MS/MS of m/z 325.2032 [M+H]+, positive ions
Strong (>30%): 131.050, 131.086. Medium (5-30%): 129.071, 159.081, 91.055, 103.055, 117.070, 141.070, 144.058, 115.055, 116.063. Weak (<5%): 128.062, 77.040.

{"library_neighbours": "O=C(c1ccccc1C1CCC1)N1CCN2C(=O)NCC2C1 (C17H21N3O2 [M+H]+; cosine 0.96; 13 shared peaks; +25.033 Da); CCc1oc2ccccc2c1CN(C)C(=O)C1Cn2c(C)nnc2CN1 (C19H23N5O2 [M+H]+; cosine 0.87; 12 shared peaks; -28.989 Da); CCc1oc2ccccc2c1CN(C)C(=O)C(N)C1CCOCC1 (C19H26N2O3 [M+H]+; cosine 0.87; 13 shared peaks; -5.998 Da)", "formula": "C19H24N4O", "diagnostic_ions": "91.055 = benzyl/tropylium; 77.040 = phenyl", "smiles": "O=C(c1ccccc1C1CCC1)N1CCCC(Cn2cncn2)C1", "instrument": "Bruker timsTOF Pro 2", "collision_energy": "40 eV", "ccs": "177.1"}
